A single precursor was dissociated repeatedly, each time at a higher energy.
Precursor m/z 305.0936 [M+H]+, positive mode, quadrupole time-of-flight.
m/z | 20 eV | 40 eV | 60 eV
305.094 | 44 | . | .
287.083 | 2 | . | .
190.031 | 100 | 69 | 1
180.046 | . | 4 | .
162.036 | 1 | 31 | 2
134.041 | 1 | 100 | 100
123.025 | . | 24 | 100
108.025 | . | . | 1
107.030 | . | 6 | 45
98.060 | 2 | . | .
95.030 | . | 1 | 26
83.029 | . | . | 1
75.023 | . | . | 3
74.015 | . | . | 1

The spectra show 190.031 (C10H5FNO2+) as the strongest signal at low energy, with 134.041 (C8H5FN+) taking its place at high energy.
Fragments	190.031 C10H5FNO2+, 162.036 C9H5FNO+, 134.041 C8H5FN+, 95.030 C6H4F+
Formula	C15H13FN2O4
Smiles	O=C(O)C1CCN(C(=O)c2ncoc2-c2ccccc2F)C1
Name	1-[5-(2-fluorophenyl)-1,3-oxazole-4-carbonyl]pyrrolidine-3-carboxylic acid
